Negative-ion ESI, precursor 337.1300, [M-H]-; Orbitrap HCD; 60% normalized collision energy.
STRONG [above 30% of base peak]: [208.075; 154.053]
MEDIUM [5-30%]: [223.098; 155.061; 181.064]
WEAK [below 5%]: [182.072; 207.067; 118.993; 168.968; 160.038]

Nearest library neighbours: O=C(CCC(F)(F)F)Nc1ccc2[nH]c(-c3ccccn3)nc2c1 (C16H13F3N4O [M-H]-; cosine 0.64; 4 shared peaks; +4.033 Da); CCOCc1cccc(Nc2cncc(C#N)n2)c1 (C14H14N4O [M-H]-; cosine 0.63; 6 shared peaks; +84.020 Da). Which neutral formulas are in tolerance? C12H19N8O2P (+1.2 ppm), C18H18N4O3 (-1.8 ppm), C13H18F4N4O2 (+2.0 ppm); 29 CHNOPSFCl formulas within 5 ppm. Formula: C18H18N4O3. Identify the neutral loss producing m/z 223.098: C5H6O3. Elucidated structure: Cc1nn(-c2ccccc2)c2ncc(NC(=O)C3(O)CCOC3)cc12.
